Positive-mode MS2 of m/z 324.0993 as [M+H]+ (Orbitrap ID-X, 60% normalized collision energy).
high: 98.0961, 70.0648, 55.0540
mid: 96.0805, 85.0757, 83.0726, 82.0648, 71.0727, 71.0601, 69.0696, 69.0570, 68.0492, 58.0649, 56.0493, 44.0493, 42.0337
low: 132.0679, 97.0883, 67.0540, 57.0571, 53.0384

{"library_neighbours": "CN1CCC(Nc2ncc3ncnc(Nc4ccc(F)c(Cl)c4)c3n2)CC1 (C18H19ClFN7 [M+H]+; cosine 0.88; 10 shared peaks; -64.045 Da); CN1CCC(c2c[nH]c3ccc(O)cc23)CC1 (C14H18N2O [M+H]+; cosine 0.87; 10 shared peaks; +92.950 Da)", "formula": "C12H16F3N3O2S", "fragments": "98.0961 C6H12N+, 70.0648 C4H8N+, 55.0540 C4H7+", "smiles": "c1(C(F)(F)F)ncccc1S(=O)(=O)NC1CCN(C)CC1"}
